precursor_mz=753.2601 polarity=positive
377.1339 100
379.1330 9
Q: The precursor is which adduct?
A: [2M+H]+
Q: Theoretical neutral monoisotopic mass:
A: 376.1257
Q: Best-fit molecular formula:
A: C19H21FN2O3S
Q: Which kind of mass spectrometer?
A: Bruker timsTOF Pro 2
Q: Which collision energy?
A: 20 eV
Q: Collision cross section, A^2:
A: 277.5
